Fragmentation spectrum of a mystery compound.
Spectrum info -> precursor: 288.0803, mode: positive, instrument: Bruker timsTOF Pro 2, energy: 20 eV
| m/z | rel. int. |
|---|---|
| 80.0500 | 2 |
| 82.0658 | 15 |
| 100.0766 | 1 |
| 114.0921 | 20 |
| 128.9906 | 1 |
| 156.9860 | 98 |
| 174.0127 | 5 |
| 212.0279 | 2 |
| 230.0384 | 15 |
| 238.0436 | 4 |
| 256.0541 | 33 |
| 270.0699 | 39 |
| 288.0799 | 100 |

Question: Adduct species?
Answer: [M+H]+
Question: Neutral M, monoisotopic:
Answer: 287.0724
Question: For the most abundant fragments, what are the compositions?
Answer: 270.0699 C13H14ClFNO2+, 256.0541 C12H12ClFNO2+, 156.9860 C7H3ClFO+
Question: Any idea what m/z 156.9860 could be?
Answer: C7H3ClFO+
Question: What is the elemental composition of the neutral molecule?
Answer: C13H15ClFNO3
Question: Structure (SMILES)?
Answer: COC1CC(CO)N(C(=O)c2cc(Cl)ccc2F)C1
